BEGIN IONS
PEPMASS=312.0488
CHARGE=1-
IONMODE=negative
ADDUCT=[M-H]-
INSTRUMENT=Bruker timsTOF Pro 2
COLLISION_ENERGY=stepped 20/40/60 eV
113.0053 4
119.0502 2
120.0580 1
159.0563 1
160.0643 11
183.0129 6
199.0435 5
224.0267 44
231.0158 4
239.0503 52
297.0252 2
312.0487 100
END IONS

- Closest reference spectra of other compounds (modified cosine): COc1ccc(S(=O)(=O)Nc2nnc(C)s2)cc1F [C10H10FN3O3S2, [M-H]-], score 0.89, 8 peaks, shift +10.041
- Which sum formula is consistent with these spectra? C12H15N3O3S2
- Structure, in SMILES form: COc1cc(C)c(S(=O)(=O)Nc2nnc(C)s2)cc1C
